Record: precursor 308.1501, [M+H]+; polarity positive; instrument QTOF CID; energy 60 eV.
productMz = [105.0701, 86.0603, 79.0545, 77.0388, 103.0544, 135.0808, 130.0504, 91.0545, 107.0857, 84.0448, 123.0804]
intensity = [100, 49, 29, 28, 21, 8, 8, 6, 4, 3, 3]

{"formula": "C16H21NO5", "precursor_ion": "C16H22NO5+", "fragments": "105.0701 C8H9+; 103.0544 C8H7+; 86.0603 C4H8NO+; 79.0545 C6H7+; 77.0388 C6H5+", "diagnostic_ions": "77.0388 = phenyl", "smiles": "Cc1cccc(OCCC(=O)N2CCOCC2C(=O)O)c1C"}
